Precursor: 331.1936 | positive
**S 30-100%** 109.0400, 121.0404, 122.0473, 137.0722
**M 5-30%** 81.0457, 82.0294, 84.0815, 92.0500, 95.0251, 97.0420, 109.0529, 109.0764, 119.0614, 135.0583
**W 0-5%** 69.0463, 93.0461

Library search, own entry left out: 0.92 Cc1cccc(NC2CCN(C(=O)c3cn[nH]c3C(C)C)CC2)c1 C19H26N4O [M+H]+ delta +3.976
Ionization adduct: [M+H]+
Formula: C18H23FN4O
Key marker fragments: 84.0815 = tetrahydropyridinium (piperidine type)
Structure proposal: CC(C)c1[nH]ncc1C(=O)N1CCC(Nc2ccccc2F)CC1
Instrument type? Bruker timsTOF Pro 2
Which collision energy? 60 eV
CCS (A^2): 266.5
